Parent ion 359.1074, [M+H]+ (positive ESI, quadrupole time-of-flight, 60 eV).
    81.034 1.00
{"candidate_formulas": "C16H12F2N6O2 (+3.2 ppm), C18H18N2O4S (+3.9 ppm), C21H14F4O (+5.7 ppm), C12H21Cl2FN4O3 (+7.4 ppm), C15H26Cl2FO2P (-8.5 ppm); 115 CHNOPSFCl formulas within 10 ppm", "formula": "C18H18N2O4S", "smiles": "COC(=O)c1ccc2c(=O)n(Cc3ccco3)c(SC(C)C)nc2c1"}
